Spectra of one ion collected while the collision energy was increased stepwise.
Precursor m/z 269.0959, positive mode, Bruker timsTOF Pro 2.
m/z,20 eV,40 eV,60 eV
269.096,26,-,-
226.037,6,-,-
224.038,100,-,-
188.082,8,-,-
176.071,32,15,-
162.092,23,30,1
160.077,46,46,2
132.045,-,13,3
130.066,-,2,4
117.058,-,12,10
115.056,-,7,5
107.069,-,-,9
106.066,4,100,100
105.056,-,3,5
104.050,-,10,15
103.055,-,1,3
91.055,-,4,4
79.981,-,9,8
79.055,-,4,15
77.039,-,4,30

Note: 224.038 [C10H10NO3S+] is the top peak at low CE, replaced by 106.066 [C7H8N+] once the energy is high.
So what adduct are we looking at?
[M+H]+
Which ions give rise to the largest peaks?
224.038 C10H10NO3S+; 162.092 C10H12NO+; 160.077 C10H10NO+; 132.045 C8H6NO+; 117.058 C8H7N+; 106.066 C7H8N+; 104.050 C7H6N+; 79.055 C6H7+
Give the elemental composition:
C12H16N2O3S
What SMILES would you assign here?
CCNS(=O)(=O)c1ccc(N2CCCC2=O)cc1
